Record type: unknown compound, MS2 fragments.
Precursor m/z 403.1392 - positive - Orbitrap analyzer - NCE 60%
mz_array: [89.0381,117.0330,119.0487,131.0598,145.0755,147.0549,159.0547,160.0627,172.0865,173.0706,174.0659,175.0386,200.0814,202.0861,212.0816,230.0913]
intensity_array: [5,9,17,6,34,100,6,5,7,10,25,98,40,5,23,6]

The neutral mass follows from [M+H]+ as 403.1392 - 1.0073 = 402.1319 Da.
84 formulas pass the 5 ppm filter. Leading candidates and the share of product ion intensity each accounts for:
C17H19ClN8O2 -0.1 ppm, 100%
C16H19N8O3P +0.4 ppm, 100%
C22H18N4O4 -2.2 ppm, 100%
Equal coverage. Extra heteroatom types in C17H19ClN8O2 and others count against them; C22H18N4O4 stands (-2.2 ppm, RDBE 16).
With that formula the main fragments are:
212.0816 C12H10N3O+, loss of C10H9NO3
202.0861 C12H12NO2+, loss of C10H7N3O2
200.0814 C11H10N3O+, loss of C11H9NO3
175.0386 C10H7O3+, loss of C12H12N4O
174.0659 C9H8N3O+, loss of C13H11NO3
172.0865 C10H10N3+, loss of C12H9NO4
119.0487 C8H7O+, loss of C14H12N4O3
117.0330 C8H5O+, loss of C14H14N4O3
89.0381 C7H5+, loss of C15H14N4O4
Record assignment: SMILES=COc1cccc2cc(C(=O)N3CC(n4nc(-c5ccncc5)ccc4=O)C3)oc12; formula=C22H18N4O4
